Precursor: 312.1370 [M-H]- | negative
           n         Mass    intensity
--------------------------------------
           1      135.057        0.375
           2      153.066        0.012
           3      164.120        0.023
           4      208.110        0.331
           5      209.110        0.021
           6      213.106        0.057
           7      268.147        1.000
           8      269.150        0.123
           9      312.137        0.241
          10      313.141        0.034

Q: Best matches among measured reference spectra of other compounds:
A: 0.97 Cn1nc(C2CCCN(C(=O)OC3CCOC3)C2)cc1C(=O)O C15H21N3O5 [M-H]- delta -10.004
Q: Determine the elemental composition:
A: C14H20FN3O4
Q: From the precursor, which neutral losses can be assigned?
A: CO2 (carbon dioxide) to 268.147
Q: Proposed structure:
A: Cn1nc(C2CCCN(C(=O)OCCCF)C2)cc1C(=O)O
Q: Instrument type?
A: Bruker timsTOF Pro 2
Q: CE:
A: 20 eV
Q: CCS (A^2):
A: 173.3
